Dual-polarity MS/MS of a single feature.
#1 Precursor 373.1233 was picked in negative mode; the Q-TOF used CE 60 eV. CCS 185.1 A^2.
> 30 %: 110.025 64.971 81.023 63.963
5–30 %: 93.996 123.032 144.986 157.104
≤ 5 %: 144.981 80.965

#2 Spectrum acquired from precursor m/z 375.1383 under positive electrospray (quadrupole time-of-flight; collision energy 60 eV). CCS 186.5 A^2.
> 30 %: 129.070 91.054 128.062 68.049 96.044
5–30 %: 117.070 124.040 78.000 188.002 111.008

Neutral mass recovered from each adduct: 374.1306 from 373.1233 as [M-H]-, 374.1310 from 375.1383 as [M+H]+.
{"formula": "C19H22N2O4S", "fragments": "from the [M+H]+ precursor, 129.070 C10H9+, 128.062 C10H8+, 117.070 C9H9+, 96.044 C5H6NO+, 91.054 C7H7+", "smiles": "CNS(=O)(=O)c1ccc(C(=O)N2CC3CCCCC32c2ccccc2)o1"}
